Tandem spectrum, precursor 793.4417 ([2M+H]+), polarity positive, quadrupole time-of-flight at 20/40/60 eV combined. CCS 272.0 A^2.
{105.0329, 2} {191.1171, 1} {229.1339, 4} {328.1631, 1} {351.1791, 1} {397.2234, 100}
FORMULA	C22H28N4O3
FRAGMENTS	397.2234 C22H29N4O3+, 229.1339 C14H17N2O+
SMILES	Cc1noc(C)c1C(C)C(=O)NCC1CN(C(=O)c2ccccc2)C2CCN1C2
